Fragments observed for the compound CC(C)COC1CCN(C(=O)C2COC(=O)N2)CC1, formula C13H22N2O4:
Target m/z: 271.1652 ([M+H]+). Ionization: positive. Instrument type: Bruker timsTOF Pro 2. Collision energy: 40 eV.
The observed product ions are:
82.0657, 0.13 [C5H8N+]
84.0815, 1.00 [C5H10N+]
99.0560, 0.15 [C4H7N2O+]
102.0904, 0.06 [C5H12NO+]
108.0440, 0.04 [C6H6NO+]
110.0611, 0.06 [C6H8NO+]
111.0923, 0.05 [C6H11N2+]
119.0493, 0.09 [C8H7O+]
124.0763, 0.07 [C7H10NO+]
169.0968, 0.08 [C8H13N2O2+]
179.0813, 0.10 [C9H11N2O2+]
Collision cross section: 167.7
